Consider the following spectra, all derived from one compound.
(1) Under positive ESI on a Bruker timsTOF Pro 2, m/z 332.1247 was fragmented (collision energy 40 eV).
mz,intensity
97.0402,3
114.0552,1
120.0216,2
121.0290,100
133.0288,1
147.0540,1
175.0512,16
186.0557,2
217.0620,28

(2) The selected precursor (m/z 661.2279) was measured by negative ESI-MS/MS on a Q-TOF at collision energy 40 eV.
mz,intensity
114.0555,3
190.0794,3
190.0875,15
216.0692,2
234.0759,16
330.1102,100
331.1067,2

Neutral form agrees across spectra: 331.1174 from 332.1247 as [M+H]+; 331.1176 from 661.2279 as [2M-H]-.
Q: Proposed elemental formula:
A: C16H17N3O5
Q: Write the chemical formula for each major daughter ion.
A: from the [2M-H]- precursor, 330.1102 C16H16N3O5-, 234.0759 C12H12NO4-, 190.0875 C11H12NO2-, 114.0555 C5H8NO2-
Q: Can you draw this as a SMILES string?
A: Cc1nc(COc2ccccc2C(=O)N2CCC(C(=O)O)C2)no1
